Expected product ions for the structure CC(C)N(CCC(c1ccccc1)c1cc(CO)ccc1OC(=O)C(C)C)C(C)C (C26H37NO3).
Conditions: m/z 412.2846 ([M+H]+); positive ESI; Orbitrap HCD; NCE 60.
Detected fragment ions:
strong (>30%): 223.1121 [C16H15O+] 195.0806 [C14H11O+]
medium (5-30%): 264.1752 [C19H22N+] 222.1281 213.0914 [C14H13O2+] 205.1016 [C16H13+] 167.0856 [C13H11+] 145.0647 [C10H9O+] 137.0596 133.0647 [C9H9O+] 117.0697 [C9H9+] 107.0489 [C7H7O+] 105.0334 [C7H5O+] 91.0540 [C7H7+] 72.0805 [C4H10N+] 43.0541 [C3H7+] 41.0385 [C3H5+]
weak (<5%): 183.0807 [C13H11O+] 165.0703 [C13H9+] 163.0756 [C10H11O2+]
